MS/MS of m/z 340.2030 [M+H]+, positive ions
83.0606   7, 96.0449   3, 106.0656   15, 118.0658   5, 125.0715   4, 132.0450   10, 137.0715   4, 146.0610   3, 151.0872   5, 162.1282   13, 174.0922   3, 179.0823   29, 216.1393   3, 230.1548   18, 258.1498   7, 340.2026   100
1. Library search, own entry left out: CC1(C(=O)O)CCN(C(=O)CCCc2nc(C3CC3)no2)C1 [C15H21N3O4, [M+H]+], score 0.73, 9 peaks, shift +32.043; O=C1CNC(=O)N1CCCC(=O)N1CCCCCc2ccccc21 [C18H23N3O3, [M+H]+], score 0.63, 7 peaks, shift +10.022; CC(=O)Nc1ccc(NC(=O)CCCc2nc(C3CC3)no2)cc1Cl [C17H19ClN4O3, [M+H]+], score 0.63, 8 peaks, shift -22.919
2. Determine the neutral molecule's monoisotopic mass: 339.1947
3. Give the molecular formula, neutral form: C20H25N3O2
4. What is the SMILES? O=C(CCCc1nc(C2CC2)no1)N1CCCCCc2ccccc21
5. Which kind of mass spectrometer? Bruker timsTOF Pro 2
6. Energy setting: 20/40/60 eV combined
7. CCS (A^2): 183.7
